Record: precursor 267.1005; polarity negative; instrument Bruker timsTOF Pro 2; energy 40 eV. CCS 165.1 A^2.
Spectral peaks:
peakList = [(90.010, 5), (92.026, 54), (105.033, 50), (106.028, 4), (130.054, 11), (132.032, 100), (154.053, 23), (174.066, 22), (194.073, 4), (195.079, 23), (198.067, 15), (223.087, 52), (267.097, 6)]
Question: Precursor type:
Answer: [M-H]-
Question: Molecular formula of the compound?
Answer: C13H12N6O
Question: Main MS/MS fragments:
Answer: 223.087 C12H9N5-; 132.032 C5H2N5-; 130.054 C8H6N2-
Question: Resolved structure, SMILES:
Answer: c1(CC(N)=O)ccc(Nc2ncnc3[nH]ncc23)cc1
